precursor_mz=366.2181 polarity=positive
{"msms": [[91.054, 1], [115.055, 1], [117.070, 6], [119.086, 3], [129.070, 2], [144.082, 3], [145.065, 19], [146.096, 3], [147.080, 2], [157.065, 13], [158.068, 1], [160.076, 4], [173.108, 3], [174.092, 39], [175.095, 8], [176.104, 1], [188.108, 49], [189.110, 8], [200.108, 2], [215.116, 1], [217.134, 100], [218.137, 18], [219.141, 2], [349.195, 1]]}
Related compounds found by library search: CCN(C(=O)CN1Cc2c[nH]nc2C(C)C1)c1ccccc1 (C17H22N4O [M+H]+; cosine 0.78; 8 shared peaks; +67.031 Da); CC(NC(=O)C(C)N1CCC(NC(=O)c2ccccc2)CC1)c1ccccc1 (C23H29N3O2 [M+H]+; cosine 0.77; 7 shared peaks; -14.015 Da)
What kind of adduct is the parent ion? [M+H]+
Assigned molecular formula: C22H27N3O2
Proposed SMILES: COc1ccccc1C1CNCCN1C(=O)c1ccc2c(c1)CCNCC2
Instrument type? Bruker timsTOF Pro 2
Energy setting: 40 eV
Collision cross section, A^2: 196.9
